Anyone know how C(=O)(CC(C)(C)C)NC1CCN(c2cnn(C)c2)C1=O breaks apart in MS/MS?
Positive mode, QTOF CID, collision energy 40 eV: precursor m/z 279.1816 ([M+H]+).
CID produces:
- DOMINANT (30-100%): 110.0718	164.0819
- INTERMEDIATE (5-30%): 95.0597	108.0552	122.0721	136.0505	136.0871	181.1085
- MINOR (0-5%): 163.0982
